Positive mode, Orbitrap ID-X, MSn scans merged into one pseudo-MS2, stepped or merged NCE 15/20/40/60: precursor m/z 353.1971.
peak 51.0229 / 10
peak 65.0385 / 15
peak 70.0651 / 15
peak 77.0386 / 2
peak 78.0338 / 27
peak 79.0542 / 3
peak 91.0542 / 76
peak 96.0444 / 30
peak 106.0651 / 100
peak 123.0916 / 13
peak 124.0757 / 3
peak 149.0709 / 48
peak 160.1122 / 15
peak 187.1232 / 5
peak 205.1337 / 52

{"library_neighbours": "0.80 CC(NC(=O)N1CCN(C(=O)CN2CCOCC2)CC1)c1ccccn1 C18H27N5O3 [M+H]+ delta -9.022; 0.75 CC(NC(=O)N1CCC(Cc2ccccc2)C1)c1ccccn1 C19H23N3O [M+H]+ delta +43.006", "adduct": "[M+H]+", "formula": "C20H24N4O2", "fragments": "205.1337 C12H17N2O+, 106.0651 C7H8N+, 91.0542 C7H7+", "smiles": "CC(NC(=O)NC1CCCN(Cc2ccccc2)C1=O)c1ccccn1"}
